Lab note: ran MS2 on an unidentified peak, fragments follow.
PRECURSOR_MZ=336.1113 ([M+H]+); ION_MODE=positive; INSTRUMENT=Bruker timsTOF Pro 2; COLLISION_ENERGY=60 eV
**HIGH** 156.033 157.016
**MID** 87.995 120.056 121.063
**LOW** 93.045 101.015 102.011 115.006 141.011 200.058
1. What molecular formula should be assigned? C16H18ClN3O3
2. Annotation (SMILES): COc1ccc2c(c1)CN(C(=O)c1nn(C)c(C)c1Cl)CCO2
